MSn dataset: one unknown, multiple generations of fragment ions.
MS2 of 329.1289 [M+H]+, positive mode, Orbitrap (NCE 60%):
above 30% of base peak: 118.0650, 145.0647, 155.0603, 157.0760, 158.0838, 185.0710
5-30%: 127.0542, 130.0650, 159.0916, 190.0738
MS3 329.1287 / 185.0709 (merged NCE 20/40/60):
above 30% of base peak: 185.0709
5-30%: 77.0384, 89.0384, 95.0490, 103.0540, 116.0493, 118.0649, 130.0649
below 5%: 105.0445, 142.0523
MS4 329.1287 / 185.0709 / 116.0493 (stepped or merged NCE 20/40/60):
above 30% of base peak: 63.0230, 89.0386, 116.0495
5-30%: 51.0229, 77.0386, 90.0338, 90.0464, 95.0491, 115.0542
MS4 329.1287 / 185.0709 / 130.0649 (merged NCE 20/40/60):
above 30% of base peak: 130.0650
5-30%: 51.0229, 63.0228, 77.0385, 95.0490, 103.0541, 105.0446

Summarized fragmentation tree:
C21H17N2O2+, minus C10H8O gives C11H9N2O+, minus C2HNO gives C9H8N+
Q: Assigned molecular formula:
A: C21H16N2O2
Q: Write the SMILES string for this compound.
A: Cc1c(C(=O)Oc2cccc3ccccc23)cnn1-c1ccccc1
Q: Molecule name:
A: 1-naphthyl 5-methyl-1-phenyl-1H-pyrazole-4-carboxylate
